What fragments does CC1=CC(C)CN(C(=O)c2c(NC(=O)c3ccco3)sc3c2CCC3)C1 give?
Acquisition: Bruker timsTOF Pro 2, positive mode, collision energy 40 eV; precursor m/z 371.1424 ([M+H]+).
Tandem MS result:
83.0867 ... 3 "C6H11+", 95.0139 ... 46 "C5H3O2+", 112.1132 ... 14 "C7H14N+", 192.0120 ... 21 "C9H6NO2S+",
204.0488 ... 4 "C11H10NOS+", 232.0430 ... 4 "C12H10NO2S+", 260.0380 ... 100 "C13H10NO3S+"
CCS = 188.7
